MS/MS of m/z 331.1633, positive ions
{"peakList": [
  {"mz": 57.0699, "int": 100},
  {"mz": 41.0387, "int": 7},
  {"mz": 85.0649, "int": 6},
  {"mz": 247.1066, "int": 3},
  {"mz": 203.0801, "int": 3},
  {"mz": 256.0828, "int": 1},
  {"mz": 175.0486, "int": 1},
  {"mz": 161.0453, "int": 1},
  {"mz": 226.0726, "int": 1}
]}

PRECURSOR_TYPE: [M+H]+
Give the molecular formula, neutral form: C16H21F3N2O2
Annotate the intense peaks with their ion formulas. 85.0649 C5H9O+; 57.0699 C4H9+; 41.0387 C3H5+
Neutral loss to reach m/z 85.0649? C11H13F3N2O
List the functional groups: amide, aniline nitrogen, benzene ring, morpholine, trifluoromethyl
Identify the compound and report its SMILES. CC(C)CC(=O)Nc1cc(C(F)(F)F)ccc1N1CCOCC1
MS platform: Orbitrap ID-X
CE: 60% (normalized)
